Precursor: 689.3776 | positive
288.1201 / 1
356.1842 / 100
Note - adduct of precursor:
[2M+Na]+
Which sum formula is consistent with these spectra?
C19H27NO4
Note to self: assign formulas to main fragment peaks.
356.1842 C19H27NNaO4+
List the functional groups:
amide; alcohol; methoxy; benzene ring
Inferred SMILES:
C1(C(=O)NCc2ccc(OC)cc2OC2CCCC2)CC(C)(O)C1
Instrument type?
Bruker timsTOF Pro 2
CE:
40 eV
CCS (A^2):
263.6
